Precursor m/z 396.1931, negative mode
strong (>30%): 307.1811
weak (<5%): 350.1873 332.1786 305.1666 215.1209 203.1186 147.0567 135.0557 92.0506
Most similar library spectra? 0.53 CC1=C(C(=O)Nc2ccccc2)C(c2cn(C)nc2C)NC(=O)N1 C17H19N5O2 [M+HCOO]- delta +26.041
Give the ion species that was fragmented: [M+HCOO]-
Formula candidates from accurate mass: C21H25N3O2 (+0.6 ppm), C15H30ClN3O4 (+6.9 ppm), C18H29N3O2S (-9.0 ppm); 31 CHNOPSFCl formulas within 10 ppm
Which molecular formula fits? C21H25N3O2
Any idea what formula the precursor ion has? C22H26N3O4-
Label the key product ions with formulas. 350.1873 C21H24N3O2-, 307.1811 C20H23N2O-, 305.1666 C20H21N2O-, 203.1186 C12H15N2O-, 147.0567 C8H7N2O-
Groups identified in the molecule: amide, urea, benzene ring, piperidine
Predicted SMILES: NC(=O)Nc1cccc(C(=O)N2CCC(CCc3ccccc3)CC2)c1
MS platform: Bruker timsTOF Pro 2
Energy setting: 40 eV
CCS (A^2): 202.6
